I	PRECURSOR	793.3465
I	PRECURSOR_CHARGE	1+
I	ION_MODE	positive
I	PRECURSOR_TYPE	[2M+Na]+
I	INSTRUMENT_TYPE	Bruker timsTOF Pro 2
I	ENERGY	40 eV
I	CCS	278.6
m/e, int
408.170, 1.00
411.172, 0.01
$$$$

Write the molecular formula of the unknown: C21H24FN3O3. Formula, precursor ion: C42H48F2N6NaO6+.
